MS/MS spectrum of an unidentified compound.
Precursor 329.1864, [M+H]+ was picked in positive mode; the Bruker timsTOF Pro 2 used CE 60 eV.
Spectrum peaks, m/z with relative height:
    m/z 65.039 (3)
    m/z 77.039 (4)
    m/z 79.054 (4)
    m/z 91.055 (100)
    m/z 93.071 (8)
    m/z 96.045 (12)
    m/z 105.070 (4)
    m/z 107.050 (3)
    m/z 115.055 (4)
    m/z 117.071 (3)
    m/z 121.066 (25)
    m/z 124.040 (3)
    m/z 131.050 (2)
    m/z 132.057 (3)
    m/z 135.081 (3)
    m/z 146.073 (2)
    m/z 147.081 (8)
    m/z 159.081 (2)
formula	C19H24N2O3
smiles	COc1ccccc1CC1CCCN(C(=O)Cc2cc(C)on2)C1
